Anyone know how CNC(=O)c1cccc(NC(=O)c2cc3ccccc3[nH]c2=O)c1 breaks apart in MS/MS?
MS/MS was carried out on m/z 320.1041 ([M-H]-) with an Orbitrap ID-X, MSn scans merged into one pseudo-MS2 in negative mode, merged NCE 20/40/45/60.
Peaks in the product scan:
{"peakList": [[144.0453,999,"C9H6NO-"],[320.1041,416,"C18H14N3O3-"],[92.0505,220,"C6H6N-"],[116.0506,183,"C8H6N-"],[41.9984,117,"CNO-"],[175.0508,60,"C9H7N2O2-"],[118.0297,36,"C7H4NO-"]]}
